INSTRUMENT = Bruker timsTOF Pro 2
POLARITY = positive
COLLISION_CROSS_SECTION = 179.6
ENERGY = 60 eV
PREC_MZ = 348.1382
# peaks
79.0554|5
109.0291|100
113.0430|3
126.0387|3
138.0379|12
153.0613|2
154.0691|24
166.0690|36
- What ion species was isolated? [M+H]+
- Annotated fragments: 166.0690 C9H12NS+, 154.0691 C8H12NS+, 109.0291 C6H5O2+
- Identify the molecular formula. C17H21N3O3S
- Sum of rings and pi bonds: 9
- Structure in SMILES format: Cc1occc1C(=O)NCC(=O)NCCc1nc2c(s1)CCCC2
- Which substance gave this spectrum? 2-[(2-methylfuran-3-yl)formamido]-N-[2-(4,5,6,7-tetrahydro-1,3-benzothiazol-2-yl)ethyl]acetamide
